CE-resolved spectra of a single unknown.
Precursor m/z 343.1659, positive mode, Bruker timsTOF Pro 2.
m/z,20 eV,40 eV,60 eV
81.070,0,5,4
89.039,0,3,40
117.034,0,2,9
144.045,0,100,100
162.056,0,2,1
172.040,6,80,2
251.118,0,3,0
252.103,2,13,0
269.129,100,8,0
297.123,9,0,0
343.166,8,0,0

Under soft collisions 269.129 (C16H17N2O2+) leads; under hard collisions 144.045 (C9H6NO+) leads.
ADDUCT	[M+H]+
FORMULA	C19H22N2O4
SMILES	CCOC(=O)C1(NC(=O)c2cc3ccccc3c(=O)[nH]2)CCCCC1
